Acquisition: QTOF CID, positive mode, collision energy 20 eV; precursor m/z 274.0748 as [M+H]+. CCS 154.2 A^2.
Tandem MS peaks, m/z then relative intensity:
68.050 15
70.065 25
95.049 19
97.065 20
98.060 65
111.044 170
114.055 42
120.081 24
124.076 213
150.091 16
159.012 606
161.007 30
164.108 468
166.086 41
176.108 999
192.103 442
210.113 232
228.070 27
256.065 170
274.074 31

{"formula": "C11H15NO5S", "groups": "carboxylic acid; sulfonamide; pyrrolidine; furan", "smiles": "Cc1cc(S(=O)(=O)N2CCC(C(=O)O)C2)c(C)o1"}
